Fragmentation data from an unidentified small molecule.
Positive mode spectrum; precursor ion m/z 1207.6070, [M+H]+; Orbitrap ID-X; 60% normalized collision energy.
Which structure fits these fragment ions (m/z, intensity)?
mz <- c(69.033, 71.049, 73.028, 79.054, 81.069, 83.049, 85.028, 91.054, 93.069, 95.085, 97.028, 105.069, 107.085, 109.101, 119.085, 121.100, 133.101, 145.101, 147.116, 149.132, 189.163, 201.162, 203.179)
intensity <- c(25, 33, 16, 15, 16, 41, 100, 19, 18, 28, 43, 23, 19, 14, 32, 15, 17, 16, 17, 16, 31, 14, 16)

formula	C58H94O26
smiles	CC1OC(OC2C(OC3CCC4(C)C(CCC5(C)C4CC=C4C6CC(C)(C)CCC6(C(=O)OC6OC(CO)C(OC7OC(CO)C(O)C(O)C7O)C(O)C6O)CCC45C)C3(C)CO)OCC(O)C2OC2OCC(O)C(O)C2O)C(O)C(O)C1O
name	Fulvotomentoside A
